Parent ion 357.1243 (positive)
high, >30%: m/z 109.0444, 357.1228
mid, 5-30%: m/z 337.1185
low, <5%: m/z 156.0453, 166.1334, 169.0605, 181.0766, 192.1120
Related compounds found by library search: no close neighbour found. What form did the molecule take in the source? [M+H]+. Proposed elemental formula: C19H17FN2O4. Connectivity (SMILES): c1(OCc2ccc(F)cc2)cn(C)c(C(=O)NCc2ccco2)cc1=O. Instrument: Orbitrap ID-X. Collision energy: NCE 20%.
